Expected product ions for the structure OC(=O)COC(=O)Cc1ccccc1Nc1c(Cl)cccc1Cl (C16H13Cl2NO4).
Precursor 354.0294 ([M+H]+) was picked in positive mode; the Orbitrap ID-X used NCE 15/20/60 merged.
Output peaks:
(180.0811 3%) / (214.0421 100%) / (215.0498 35%) / (250.0187 40%) / (278.0139 20%) / (354.0290 3%)
